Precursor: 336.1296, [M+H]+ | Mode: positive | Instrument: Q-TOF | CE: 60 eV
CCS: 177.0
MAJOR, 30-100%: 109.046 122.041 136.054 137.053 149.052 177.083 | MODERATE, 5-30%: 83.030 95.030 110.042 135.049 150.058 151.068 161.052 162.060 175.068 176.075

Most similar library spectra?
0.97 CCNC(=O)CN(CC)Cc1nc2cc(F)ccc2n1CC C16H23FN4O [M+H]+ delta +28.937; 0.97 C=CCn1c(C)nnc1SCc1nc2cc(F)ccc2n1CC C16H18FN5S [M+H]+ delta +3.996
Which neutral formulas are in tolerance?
C15H18FN5OS (+2.1 ppm), C7H14F5N9O (-5.4 ppm), C12H14FN9O2 (-9.3 ppm); 56 CHNOPSFCl formulas within 10 ppm
Proposed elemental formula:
C15H18FN5OS
Functional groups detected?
methoxy; thioether; benzene ring; imidazole; aryl fluoride
Structural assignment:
c1(SCc2nc3cc(F)ccc3n2CC)nncn1CCOC
